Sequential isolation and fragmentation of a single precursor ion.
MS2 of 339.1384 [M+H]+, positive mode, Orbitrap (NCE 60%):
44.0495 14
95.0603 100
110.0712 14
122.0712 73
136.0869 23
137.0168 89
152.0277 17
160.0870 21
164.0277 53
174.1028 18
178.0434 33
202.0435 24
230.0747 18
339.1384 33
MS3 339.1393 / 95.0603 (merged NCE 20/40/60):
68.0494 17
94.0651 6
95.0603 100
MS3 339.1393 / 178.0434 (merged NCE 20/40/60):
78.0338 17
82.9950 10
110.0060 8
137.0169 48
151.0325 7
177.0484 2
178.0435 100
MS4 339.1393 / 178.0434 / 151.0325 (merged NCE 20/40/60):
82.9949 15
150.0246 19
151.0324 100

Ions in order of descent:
C17H19N6S+, minus C12H12N4S gives C5H7N2+
C17H19N6S+, minus C9H11N3 gives C8H8N3S+, minus CHN gives C7H7N2S+
FORMULA	C17H18N6S
SMILES	Cc1cncnc1N1CC2CN(c3nc4cnccc4s3)CC2C1
